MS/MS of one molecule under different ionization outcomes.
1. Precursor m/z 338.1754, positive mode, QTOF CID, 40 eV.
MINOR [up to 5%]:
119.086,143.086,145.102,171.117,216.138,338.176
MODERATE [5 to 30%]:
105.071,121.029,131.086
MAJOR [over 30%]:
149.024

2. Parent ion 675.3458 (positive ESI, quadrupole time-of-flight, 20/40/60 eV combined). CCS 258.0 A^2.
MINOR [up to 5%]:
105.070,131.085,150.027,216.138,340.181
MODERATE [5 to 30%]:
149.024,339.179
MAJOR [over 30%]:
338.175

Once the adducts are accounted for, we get 337.1681 from 338.1754 as [M+H]+; 337.1693 from 675.3458 as [2M+H]+.
FORMULA: C21H23NO3
FRAGMENTS: from the [M+H]+ precursor, 149.024 C8H5O3+, 131.086 C10H11+, 121.029 C7H5O2+, 105.071 C8H9+
SMILES: Cc1ccc(CC2CCCN(C(=O)c3ccc4c(c3)OCO4)C2)cc1
